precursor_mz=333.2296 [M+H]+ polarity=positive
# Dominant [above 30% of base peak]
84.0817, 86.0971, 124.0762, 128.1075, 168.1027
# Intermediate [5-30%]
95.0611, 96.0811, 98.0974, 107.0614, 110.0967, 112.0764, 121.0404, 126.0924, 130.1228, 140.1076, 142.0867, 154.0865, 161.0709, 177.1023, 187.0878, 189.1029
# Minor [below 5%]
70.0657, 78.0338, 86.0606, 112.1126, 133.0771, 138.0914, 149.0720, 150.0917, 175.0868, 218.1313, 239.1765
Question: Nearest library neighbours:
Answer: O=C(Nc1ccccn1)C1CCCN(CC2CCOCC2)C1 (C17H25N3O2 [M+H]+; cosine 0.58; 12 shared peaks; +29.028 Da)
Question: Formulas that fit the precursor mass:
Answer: C18H28N4O2 (+3.3 ppm), C17H32O6 (+7.3 ppm), C13H26F2N8 (-7.6 ppm), C15H29F5N2 (-8.3 ppm); 14 CHNOPSFCl formulas within 10 ppm
Question: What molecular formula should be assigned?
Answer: C18H28N4O2
Question: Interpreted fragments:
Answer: 168.1027 C9H14NO2+; 161.0709 C9H9N2O+; 130.1228 C7H16NO+; 128.1075 C7H14NO+; 124.0762 C7H10NO+; 107.0614 C6H7N2+; 86.0971 C5H12N+; 84.0817 C5H10N+
Question: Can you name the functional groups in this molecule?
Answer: amide; alcohol; tertiary amine; pyridine; piperidine
Question: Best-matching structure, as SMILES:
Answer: CN(CC(O)CN1CCCC(C(=O)Nc2ccccn2)C1)C1CC1
Question: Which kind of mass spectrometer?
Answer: Bruker timsTOF Pro 2
Question: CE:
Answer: 40 eV
Question: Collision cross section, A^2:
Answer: 183.4
